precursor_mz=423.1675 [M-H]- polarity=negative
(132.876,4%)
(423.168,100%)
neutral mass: 424.1747
formula: C22H24N4O5
instrument: Orbitrap ID-X
collision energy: NCE 20
